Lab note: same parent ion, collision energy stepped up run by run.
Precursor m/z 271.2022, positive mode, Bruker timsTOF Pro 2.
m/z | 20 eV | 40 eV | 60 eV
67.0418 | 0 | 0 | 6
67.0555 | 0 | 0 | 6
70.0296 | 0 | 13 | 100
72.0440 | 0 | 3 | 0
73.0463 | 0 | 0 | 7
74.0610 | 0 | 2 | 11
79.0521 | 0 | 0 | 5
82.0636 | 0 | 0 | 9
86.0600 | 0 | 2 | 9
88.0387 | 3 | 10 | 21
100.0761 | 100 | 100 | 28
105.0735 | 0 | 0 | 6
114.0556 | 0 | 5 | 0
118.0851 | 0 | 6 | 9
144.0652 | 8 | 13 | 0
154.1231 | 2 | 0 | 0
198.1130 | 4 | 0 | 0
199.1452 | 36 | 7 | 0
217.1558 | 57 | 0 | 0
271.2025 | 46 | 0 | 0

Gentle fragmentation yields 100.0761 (C5H10NO+) as the main ion, while stronger fragmentation makes 70.0296 (C3H4NO+) the main ion.
adduct	[M+H]+
fragments	217.1558 C10H21N2O3+; 199.1452 C10H19N2O2+; 144.0652 C6H10NO3+; 100.0761 C5H10NO+; 88.0387 C3H6NO2+; 74.0610 C3H8NO+; 70.0296 C3H4NO+
formula	C14H26N2O3
smiles	CC(C)N(C)C(=O)N1CCOC(COCC2CC2)C1
